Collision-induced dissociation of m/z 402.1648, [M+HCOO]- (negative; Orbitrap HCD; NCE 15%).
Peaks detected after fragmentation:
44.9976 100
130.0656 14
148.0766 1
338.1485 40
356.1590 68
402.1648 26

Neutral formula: C17H22F3N3O2. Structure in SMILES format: O=C(NCC1CCN(CC(F)(F)F)C1)NC1c2ccccc2CC1O.
